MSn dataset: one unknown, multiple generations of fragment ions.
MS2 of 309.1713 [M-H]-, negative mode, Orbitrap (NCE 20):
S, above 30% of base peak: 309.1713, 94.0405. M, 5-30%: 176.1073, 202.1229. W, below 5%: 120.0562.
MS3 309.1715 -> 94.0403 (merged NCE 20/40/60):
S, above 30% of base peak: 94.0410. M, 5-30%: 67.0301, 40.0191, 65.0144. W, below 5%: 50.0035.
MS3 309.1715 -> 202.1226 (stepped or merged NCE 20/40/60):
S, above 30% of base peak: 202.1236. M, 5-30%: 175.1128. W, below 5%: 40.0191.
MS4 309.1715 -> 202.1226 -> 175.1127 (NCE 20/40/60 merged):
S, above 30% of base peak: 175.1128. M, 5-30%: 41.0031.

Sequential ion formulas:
C18H21N4O- -(C14H17NO)-> C4H4N3-
C18H21N4O- -(C5H5N3)-> C13H16NO- -(CHN)-> C12H15O-
Q: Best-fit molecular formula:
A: C18H22N4O
Q: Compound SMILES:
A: c1(NC2CN(C(=O)c3ccc(C(C)(C)C)cc3)C2)ccncn1
